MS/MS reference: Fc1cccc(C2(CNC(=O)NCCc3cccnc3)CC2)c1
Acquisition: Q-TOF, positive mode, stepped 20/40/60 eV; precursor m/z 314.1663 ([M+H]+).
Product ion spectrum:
strong (>30%): 314.167 [C18H21FN3O+] 106.066 149.073 [C8H9N2O+] 109.046 [C7H6F+] 166.102 [C10H13FN+] 93.058
medium (5-30%): 121.046 [C8H6F+] 78.034 [C5H4N+] 124.057 134.054 [C9H7F+] 77.039 [C6H5+] 101.039
weak (<5%): 129.071 147.061 [C10H8F+] 137.064 [C8H8FN+] 79.055 128.063 83.029 133.046 [C9H6F+] 138.071 [C8H9FN+]
Ion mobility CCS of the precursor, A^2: 167.0
